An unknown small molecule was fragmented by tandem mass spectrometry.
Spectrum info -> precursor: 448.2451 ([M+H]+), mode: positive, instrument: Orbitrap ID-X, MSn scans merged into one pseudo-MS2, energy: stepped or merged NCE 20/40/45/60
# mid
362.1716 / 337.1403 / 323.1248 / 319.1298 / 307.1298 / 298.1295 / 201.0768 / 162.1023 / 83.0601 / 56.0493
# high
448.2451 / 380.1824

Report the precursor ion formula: C24H30N7O2+. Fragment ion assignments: 380.1824 C19H22N7O2+; 162.1023 C9H12N3+; 83.0601 C4H7N2+. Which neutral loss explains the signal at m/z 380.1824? C5H8. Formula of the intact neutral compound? C24H29N7O2. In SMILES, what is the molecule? CC(=O)c1c(C)c2cnc(Nc3ccc(N4CCNCC4)cn3)nc2n(C2CCCC2)c1=O. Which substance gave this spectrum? Palbociclib.
